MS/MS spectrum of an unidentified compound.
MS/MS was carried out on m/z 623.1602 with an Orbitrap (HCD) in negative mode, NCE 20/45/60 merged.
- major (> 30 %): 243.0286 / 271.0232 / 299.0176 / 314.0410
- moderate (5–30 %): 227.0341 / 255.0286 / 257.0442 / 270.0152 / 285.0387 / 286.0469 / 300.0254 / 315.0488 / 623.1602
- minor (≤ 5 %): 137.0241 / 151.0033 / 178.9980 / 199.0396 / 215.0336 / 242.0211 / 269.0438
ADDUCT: [M-H]-
FORMULA: C28H32O16
NAME: Isorhamnetin 3-neohesperidoside
SMILES: c1cc(O)c(OC)cc1-c1oc2cc(O)cc(O)c2c(=O)c1OC1OC(CO)C(O)C(O)C1OC1OC(C)C(O)C(O)C1O
REPORTED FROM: Calendula officinalis, Zea mays
